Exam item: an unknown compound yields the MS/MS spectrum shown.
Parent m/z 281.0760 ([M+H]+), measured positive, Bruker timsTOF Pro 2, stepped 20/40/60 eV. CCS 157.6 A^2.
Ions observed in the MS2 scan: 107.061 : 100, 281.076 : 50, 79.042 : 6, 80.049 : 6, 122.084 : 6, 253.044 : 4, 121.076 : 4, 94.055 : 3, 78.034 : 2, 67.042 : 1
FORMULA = C13H13FN2O2S
SMILES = CCN(c1ccncc1)S(=O)(=O)c1ccccc1F
NAME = N-ethyl-2-fluoro-N-(pyridin-4-yl)benzene-1-sulfonamide
